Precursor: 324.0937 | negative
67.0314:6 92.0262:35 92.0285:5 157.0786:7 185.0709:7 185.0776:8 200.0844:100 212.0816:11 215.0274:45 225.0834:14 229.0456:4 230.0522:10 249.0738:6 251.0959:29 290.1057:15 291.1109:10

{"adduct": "[M-H]-", "neutral_mass": "325.0997", "formula": "C16H15N5OS", "fragments": "230.0522 C10H8N5S-; 215.0274 C11H7N2OS-; 185.0709 C11H9N2O-; 157.0786 C10H9N2-; 92.0262 C4H2N3-", "smiles": "Cc1c(-c2ccccc2)[nH]c(SCc2nccc(N)n2)nc1=O", "instrument": "Bruker timsTOF Pro 2", "collision_energy": "40 eV", "ccs": "179.1"}
